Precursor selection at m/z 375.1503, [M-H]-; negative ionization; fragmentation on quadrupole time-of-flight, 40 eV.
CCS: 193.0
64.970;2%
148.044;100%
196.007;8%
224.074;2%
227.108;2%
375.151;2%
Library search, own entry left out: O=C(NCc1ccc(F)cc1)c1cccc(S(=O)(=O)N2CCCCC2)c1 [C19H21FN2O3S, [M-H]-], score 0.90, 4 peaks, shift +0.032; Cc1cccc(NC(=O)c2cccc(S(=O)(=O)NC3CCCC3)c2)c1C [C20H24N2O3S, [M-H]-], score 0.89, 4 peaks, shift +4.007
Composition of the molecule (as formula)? C18H24N4O3S
Formula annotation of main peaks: 196.007 C8H6NO3S-; 148.044 C5H10NO2S-
Top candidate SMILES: C1CCCCN1S(=O)(=O)c1cccc(C(=O)NCCc2ccnn2C)c1
